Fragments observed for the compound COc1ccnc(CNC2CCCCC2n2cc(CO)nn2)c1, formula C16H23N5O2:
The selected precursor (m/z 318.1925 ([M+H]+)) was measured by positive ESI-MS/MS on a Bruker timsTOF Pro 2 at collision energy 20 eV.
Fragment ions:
- 318.193(100%)
- 290.187(2%)
- 272.176(67%)
- 260.177(34%)
- 255.150(4%)
- 246.161(48%)
- 219.150(57%)
- 217.134(4%)
- 202.124(7%)
- 149.108(3%)
- 139.088(4%)
- 124.076(3%)
- 123.068(2%)
- 122.061(3%)
Collision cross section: 175.5
